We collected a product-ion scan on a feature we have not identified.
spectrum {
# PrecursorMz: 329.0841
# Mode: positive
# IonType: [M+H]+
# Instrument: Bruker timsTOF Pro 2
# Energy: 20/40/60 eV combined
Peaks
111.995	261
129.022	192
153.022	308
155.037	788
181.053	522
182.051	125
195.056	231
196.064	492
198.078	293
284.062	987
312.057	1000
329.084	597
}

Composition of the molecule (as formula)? C13H17ClN4O2S
Substructure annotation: amide, thioether, pyridine, piperazine, aryl chloride
Canonical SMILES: NC(=O)CSCC(=O)N1CCN(c2cc(Cl)ccn2)CC1
Compound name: 2-({2-[4-(4-chloropyridin-2-yl)piperazin-1-yl]-2-oxoethyl}sulfanyl)acetamide
